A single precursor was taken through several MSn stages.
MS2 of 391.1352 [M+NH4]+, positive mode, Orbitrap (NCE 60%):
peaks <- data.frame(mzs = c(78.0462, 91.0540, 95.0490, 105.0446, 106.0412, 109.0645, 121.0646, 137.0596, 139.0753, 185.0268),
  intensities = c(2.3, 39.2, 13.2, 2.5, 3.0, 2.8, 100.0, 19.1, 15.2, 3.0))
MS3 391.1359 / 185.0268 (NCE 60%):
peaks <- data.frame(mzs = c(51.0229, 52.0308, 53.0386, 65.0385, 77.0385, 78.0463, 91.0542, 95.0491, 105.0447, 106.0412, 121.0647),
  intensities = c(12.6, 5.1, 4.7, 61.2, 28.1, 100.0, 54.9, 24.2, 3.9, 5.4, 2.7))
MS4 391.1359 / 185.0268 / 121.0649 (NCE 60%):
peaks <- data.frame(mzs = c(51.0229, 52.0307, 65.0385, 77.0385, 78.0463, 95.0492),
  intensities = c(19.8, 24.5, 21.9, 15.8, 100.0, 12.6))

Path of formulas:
C16H27N2O5S2+, minus C8H18N2O2S gives C8H9O3S+, minus O2S gives C8H9O+
Molecular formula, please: C16H23NO5S2
What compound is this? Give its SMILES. COc1ccc(S(=O)(=O)N2CCCC3(CCS(=O)(=O)C3)C2)c(C)c1
